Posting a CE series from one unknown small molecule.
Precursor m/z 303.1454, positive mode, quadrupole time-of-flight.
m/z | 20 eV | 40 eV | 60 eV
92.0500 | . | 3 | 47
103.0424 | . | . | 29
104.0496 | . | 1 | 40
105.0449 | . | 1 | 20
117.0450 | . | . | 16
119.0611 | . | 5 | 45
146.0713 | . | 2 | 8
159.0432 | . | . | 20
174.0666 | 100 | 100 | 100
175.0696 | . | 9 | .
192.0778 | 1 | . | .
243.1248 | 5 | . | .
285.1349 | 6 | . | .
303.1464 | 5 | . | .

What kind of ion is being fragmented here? [M+H]+. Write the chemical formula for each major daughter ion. 174.0666 C9H8N3O+; 117.0450 C7H5N2+; 104.0496 C7H6N+; 103.0424 C7H5N+; 92.0500 C6H6N+. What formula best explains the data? C15H18N4O3. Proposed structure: C(=O)(c1cnn(C)c1-n1cccc1)N1CCCC1CC(=O)O.
